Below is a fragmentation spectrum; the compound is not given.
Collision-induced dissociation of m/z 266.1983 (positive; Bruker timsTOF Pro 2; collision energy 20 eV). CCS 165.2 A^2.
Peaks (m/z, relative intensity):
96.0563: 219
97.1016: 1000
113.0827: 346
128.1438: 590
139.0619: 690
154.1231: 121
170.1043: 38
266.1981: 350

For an [M+H]+ ion, the uncharged species has mass 266.1983 - 1.0073 = 265.1910 Da.
There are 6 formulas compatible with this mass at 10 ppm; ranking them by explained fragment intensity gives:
C13H23N5O +2.9 ppm, 100%
C10H24FN5O2 -1.4 ppm, 53%
C11H28N3O2P -3.4 ppm, 53%
C10H27N5OS -9.8 ppm, 53%
Selected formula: C13H23N5O (error +2.9 ppm, RDBE 5).
Explaining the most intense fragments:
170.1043 C6H12N5O+, loss of C7H12
154.1231 C9H16NO+, loss of C4H8N4
139.0619 C5H7N4O+, loss of C8H17N
128.1438 C8H18N+, loss of C5H6N4O
113.0827 C4H9N4+, loss of C9H15NO
97.1016 C7H13+, loss of C6H11N5O
96.0563 C4H6N3+, loss of C9H18N2O
Structural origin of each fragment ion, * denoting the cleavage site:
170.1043 *N(C)C(=O)NCc1ncn(C)n1
154.1231 *C(=O)N(C)C1CCCCCC1
139.0619 *C(=O)NCc1ncn(C)n1
128.1438 *N(C)C1CCCCCC1
Solution: 1-cycloheptyl-1-methyl-3-[(1-methyl-1H-1,2,4-triazol-3-yl)methyl]urea (C13H23N5O), SMILES CN(C(=O)NCc1ncn(C)n1)C1CCCCCC1.
